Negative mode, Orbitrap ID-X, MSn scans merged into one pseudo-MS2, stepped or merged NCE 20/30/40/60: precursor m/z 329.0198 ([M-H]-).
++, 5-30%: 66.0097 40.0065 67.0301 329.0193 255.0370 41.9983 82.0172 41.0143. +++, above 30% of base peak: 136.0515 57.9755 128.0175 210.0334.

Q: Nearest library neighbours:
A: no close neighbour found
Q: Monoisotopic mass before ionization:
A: 330.0279
Q: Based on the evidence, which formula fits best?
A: C11H14N4O2S3
Q: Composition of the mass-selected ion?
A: C11H13N4O2S3-
Q: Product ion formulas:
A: 128.0175 C5H6NOS-, 57.9755 CNS-, 41.9983 CNO-
Q: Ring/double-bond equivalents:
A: 7
Q: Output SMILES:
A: CCSc1nnc(NC(=O)CSc2nc(C)c(C)o2)s1
